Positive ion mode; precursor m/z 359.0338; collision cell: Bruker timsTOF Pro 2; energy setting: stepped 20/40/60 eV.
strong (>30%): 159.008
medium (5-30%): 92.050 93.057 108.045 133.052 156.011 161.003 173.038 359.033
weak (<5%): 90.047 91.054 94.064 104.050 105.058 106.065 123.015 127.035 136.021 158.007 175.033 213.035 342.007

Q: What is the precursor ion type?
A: [M+H]+
Q: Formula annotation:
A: C14H12F2N2O3S2
Q: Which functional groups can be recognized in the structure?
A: amide, sulfonamide, thioether, benzene ring, aryl fluoride
Q: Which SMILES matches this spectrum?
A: NS(=O)(=O)c1ccc(NC(=O)CSc2ccc(F)cc2F)cc1
Q: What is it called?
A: 2-[(2,4-difluorophenyl)sulfanyl]-N-(4-sulfamoylphenyl)acetamide
